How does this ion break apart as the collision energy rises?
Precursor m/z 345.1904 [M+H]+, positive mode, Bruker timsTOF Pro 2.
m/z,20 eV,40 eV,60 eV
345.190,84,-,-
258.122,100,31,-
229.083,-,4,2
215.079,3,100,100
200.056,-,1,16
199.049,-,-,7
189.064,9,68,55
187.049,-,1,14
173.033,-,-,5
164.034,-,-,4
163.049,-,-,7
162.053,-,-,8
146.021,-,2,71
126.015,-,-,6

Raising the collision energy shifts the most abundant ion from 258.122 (C12H15F3N3+) to 215.079 (C10H10F3N2+).
1. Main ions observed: 258.122 C12H15F3N3+, 215.079 C10H10F3N2+, 200.056 C9H7F3N2+, 189.064 C8H8F3N2+, 187.049 C8H6F3N2+, 146.021 C6H3F3N+
2. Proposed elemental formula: C16H23F3N4O
3. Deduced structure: C(F)(F)(F)c1ccnc(N2CCN(C(C)C(=O)NC(C)C)CC2)c1
